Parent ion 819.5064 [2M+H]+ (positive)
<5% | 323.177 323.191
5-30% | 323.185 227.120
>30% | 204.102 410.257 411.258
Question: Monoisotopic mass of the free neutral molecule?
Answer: 409.2478
Question: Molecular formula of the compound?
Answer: C23H31N5O2
Question: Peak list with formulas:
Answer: 410.257 C23H32N5O2+, 323.185 C19H23N4O+, 204.102 C12H14NO2+
Question: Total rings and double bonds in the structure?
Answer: 11
Question: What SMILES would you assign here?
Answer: CC1c2nnc(C3CCCC3)n2CCN1C(=O)c1ccccc1CN1CCOCC1
Question: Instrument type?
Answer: Bruker timsTOF Pro 2
Question: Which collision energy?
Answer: 60 eV
Question: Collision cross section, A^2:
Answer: 279.3
